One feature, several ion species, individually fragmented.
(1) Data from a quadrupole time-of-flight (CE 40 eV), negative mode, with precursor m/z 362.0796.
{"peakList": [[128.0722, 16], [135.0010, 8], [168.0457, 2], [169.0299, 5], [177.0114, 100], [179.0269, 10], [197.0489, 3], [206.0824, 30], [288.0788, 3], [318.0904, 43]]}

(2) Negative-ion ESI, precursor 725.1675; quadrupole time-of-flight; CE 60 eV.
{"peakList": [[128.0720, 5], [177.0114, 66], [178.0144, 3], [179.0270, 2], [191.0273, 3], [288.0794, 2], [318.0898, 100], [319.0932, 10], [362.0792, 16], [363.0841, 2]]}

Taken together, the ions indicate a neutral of 363.0869 from 362.0796 as [M-H]-; 363.0874 from 725.1675 as [2M-H]-.
Question: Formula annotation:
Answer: C18H18ClNO5
Question: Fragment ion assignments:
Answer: from the [M-H]- precursor, 318.0904 C17H17ClNO3-, 206.0824 C11H12NO3-, 179.0269 C10H8ClO-, 177.0114 C10H6ClO-, 128.0722 C6H10NO2-
Question: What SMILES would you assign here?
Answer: c1(-c2ccccc2Cl)ccc(C(=O)N(CC(=O)O)C2CCOCC2)o1
